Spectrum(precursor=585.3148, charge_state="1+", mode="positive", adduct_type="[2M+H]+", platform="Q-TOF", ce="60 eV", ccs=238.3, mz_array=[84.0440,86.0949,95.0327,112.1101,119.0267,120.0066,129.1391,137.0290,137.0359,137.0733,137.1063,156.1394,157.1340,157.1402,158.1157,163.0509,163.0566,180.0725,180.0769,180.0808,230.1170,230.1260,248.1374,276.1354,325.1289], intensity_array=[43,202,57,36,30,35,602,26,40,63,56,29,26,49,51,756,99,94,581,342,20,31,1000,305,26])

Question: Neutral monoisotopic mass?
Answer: 292.1535
Question: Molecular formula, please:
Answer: C14H20N4O3
Question: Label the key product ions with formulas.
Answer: 276.1354 C14H18N3O3+; 180.0769 C8H10N3O2+; 163.0509 C8H7N2O2+; 137.1063 C8H13N2+; 137.0733 C7H9N2O+; 129.1391 C7H17N2+; 86.0949 C5H12N+; 84.0440 C4H6NO+
Question: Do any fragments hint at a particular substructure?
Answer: 86.0949 = leucine/isoleucine immonium
Question: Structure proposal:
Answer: CC(C)CC1C(=O)NCCN1C(=O)c1cc(C(N)=O)c[nH]1
